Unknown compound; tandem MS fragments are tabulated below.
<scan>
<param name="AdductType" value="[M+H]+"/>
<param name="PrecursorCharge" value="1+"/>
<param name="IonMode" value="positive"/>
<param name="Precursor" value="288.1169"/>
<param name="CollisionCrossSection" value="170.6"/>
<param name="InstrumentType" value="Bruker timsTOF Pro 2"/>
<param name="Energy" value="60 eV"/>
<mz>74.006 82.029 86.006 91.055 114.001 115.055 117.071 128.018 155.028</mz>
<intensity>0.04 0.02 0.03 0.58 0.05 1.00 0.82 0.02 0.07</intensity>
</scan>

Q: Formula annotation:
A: C15H17N3OS
Q: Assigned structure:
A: CNc1snc(C)c1C(=O)NC1CCc2ccccc21
